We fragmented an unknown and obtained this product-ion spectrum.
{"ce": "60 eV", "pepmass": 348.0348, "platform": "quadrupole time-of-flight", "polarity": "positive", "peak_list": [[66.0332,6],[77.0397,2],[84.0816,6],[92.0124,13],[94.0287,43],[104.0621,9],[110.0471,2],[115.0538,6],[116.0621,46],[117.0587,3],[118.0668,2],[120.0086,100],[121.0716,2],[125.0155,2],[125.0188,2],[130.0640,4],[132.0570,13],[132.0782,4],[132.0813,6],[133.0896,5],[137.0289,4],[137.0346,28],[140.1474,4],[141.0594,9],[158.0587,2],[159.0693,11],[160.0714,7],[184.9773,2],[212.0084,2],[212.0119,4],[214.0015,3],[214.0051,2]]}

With [M+H]+ as the ion type, we get M = 348.0348 - 1.0073 = 347.0275.
Allowing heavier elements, C15H14BrN3O2 fits at +1.7 ppm (RDBE 10).
Working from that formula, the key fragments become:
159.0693 C10H9NO+, loss of C5H6BrN2O
137.0346 C6H5N2O2+, loss of C9H10BrN
132.0570 C7H6N3+, loss of C8H9BrO2
120.0086 C6H2NO2+, loss of C9H13BrN2
116.0621 C9H8+, loss of C6H7BrN3O2
94.0287 C5H4NO+, loss of C10H11BrN2O
92.0124 C5H2NO+, loss of C10H13BrN2O
Annotated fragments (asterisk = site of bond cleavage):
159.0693 *C(=O)N1CCc2c(*)cccc2C1
137.0346 *C(=O)c1cc(C(N)=O)c[nH]1
120.0086 *C(=O)c1c[nH]c(C(*)=O)c1
The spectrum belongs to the C15H14BrN3O2 compound NC(=O)c1c[nH]c(C(=O)N2CCc3c(Br)cccc3C2)c1.
